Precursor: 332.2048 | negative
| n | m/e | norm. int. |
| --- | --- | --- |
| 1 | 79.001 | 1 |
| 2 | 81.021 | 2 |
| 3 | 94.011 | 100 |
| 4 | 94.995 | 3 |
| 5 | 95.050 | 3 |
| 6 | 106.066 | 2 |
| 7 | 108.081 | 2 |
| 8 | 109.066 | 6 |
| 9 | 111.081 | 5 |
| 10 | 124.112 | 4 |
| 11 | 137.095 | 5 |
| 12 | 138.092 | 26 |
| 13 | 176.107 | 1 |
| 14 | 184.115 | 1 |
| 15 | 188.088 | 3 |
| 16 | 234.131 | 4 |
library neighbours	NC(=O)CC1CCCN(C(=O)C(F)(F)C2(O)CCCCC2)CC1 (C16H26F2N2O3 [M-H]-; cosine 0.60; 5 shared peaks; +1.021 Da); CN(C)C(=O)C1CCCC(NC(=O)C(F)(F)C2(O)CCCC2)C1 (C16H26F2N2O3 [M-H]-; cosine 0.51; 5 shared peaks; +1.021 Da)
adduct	[M-H]-
neutral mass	333.2116
formula	C17H29F2NO3
smiles	O=C(NC(CCO)C1CCCCC1)C(F)(F)C1(O)CCCCC1
name	N-(1-cyclohexyl-3-hydroxypropyl)-2,2-difluoro-2-(1-hydroxycyclohexyl)acetamide
instrument	Bruker timsTOF Pro 2
collision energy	60 eV
ccs	179.0
